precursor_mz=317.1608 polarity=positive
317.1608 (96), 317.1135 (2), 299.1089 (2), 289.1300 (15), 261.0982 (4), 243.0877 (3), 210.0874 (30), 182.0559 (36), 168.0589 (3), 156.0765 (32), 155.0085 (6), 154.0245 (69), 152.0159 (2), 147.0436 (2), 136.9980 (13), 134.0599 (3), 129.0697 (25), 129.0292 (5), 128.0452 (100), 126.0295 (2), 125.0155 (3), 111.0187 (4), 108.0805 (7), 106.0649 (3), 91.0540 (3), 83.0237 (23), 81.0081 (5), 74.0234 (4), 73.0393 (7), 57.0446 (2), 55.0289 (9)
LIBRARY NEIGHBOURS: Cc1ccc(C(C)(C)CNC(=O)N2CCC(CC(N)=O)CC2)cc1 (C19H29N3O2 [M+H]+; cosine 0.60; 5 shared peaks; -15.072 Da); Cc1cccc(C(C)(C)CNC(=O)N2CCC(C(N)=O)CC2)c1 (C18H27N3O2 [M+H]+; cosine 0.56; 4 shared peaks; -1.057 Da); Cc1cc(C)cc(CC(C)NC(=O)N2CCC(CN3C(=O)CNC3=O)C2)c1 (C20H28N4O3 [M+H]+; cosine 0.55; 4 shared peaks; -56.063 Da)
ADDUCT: [M+H]+
CANDIDATE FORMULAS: C16H20N4O3 (-0.1 ppm), C15H28Cl2F2 (-0.3 ppm), C13H24ClF3N2O (+1.9 ppm), C9H26ClN6O2P (-2.6 ppm), C13H21FN4O4 (-3.7 ppm); 19 CHNOPSFCl formulas within 5 ppm
FORMULA: C16H20N4O3
FRAGMENTS: 210.0874 C9H12N3O3+, 182.0559 C7H8N3O3+, 156.0765 C6H10N3O2+
GROUPS: urea, benzene ring, pyrimidine
SMILES: CCOc1ncc(NC(=O)Nc2ccccc2C)c(OCC)n1
INSTRUMENT: Orbitrap ID-X
COLLISION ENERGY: stepped or merged NCE 20/30/60
